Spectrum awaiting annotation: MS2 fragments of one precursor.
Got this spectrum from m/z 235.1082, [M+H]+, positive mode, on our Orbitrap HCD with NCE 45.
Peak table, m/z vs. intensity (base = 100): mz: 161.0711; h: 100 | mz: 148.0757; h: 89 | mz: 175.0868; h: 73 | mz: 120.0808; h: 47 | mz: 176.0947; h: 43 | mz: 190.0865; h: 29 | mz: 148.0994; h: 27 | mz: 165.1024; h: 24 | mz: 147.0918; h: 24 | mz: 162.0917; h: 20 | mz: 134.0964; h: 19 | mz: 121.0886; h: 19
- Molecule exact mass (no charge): 234.1004
- What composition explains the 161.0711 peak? C9H9N2O+
- Elemental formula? C12H14N2O3
- IHD? 7
- Identify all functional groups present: carboxylic acid; pyridine
- Suggested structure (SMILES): n1oc2nc(C)c(CCC(=O)O)c(C)c2c1C
- Annotated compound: 3-{trimethyl-[1,2]oxazolo[5,4-b]pyridin-5-yl}propanoic acid
